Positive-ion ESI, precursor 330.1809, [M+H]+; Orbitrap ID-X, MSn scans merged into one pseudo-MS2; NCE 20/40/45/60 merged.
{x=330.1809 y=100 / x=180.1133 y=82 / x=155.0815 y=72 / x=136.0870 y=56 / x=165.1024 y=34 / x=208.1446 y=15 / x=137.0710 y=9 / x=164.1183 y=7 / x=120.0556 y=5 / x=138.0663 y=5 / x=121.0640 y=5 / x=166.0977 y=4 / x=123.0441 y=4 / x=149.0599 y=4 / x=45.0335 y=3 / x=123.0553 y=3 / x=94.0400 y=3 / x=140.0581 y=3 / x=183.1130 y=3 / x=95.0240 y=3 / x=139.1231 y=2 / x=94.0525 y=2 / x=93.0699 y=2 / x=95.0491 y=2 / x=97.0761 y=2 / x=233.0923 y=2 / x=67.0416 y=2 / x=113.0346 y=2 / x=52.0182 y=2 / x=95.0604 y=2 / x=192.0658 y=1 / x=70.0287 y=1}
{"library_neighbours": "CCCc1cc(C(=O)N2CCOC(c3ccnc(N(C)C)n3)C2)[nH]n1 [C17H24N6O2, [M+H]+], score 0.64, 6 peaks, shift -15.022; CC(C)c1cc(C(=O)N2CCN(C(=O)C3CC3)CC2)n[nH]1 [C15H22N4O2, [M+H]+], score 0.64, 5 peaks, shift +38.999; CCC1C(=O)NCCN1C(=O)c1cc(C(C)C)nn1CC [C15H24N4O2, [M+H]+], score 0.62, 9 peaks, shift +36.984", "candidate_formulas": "C16H25F2N3S (-0.3 ppm), C15H27ClF3NO (+0.9 ppm), C18H23N3O3 (-1.0 ppm), C12H29Cl2N5O (-3.9 ppm); 17 CHNOPSFCl formulas within 5 ppm", "formula": "C18H23N3O3", "fragments": "180.1133 C9H14N3O+, 165.1024 C9H13N2O+, 136.0870 C7H10N3+", "smiles": "N1(C(=O)c2cc(C(C)C)nn2CC)CCOc2cc(O)ccc2C1"}
